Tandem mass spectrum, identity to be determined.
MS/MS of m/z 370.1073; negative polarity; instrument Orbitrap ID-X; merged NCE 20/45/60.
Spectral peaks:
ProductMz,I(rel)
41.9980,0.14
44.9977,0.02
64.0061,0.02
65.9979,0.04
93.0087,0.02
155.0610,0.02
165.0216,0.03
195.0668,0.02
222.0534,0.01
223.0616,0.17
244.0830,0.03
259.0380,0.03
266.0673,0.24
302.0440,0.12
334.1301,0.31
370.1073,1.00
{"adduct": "[M-H]-", "neutral_mass": "371.1149", "precursor_ion": "C18H17ClN5O2-", "fragments": "334.1301 C18H16N5O2-, 266.0673 C13H8N5O2-, 41.9980 CNO-", "neutral_losses": "ClH (hydrogen chloride) to 334.1301", "diagnostic_ions": "41.9980 = cyanate", "formula": "C18H18ClN5O2", "rdbe": "12", "groups": "aniline nitrogen; benzene ring; pyrimidine; aryl chloride", "smiles": "O=c1[nH]c2nc(NCc3ccccc3Cl)ncc2c(=O)n1C1CCCC1"}
